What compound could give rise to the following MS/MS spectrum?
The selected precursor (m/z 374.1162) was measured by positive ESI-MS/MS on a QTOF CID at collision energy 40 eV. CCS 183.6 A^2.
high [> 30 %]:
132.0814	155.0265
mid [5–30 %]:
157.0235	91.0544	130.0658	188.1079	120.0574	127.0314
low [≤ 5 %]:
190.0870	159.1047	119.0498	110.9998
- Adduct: [M+H]+
- Which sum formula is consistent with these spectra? C20H20ClNO4
- SMILES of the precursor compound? COC(=O)C1c2ccccc2CCN1C(=O)C(C)Oc1ccccc1Cl
- Record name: methyl 2-[2-(2-chlorophenoxy)propanoyl]-1,2,3,4-tetrahydroisoquinoline-1-carboxylate
